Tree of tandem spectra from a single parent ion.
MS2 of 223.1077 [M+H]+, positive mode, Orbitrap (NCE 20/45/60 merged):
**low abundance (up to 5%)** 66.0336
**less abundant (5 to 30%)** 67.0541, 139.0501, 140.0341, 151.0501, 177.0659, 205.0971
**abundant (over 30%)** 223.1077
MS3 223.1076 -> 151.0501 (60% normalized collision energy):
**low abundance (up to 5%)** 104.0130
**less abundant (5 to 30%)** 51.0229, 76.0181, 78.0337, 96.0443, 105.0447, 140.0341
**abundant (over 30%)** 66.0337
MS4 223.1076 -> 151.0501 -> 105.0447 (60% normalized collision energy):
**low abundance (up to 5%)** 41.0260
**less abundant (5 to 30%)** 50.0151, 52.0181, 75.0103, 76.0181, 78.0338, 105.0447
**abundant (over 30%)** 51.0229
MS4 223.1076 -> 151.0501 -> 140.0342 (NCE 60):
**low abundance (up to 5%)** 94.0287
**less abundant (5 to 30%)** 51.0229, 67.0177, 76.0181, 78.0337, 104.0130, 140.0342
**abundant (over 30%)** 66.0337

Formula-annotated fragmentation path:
C11H15N2O3+ -(C4H8O)-> C7H7N2O2+ -(CH2O2)-> C6H5N2+
{"formula": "C11H14N2O3", "smiles": "O=C(O)c1ccnc(N2CCCC2CO)c1"}
